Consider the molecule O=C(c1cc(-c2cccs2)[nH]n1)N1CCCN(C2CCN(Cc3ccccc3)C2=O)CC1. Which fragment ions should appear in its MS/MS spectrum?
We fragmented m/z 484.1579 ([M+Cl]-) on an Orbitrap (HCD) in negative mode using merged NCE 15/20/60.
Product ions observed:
448.1805(100)  149.0169(65)  66.0343(53)
